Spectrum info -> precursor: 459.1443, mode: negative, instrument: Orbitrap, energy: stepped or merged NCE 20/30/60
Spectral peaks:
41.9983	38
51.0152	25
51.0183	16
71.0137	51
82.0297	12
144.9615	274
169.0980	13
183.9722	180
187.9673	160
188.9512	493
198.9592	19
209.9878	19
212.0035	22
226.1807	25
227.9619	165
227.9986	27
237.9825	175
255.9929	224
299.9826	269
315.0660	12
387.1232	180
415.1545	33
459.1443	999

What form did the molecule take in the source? [M-H]-
Candidate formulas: C16H25F5N6S2 (+2.9 ppm), C21H30Cl2N2O5 (-3.5 ppm), C20H36Cl2FO2PS (-4.1 ppm); 150 CHNOPSFCl formulas within 5 ppm
Which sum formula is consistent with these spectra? C21H30Cl2N2O5
Peaks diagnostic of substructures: 41.9983 = cyanate
Class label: Carboxylic acids and derivatives / Amino acids, peptides, and analogues
Detected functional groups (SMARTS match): carboxylic acid; amide; methoxy; benzene ring; aryl chloride
Deduced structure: O=C(C(CCC(=O)O)NC(=O)c1ccc(Cl)c(Cl)c1)N(CCCCC)CCCOC
Structure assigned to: Loxiglumide
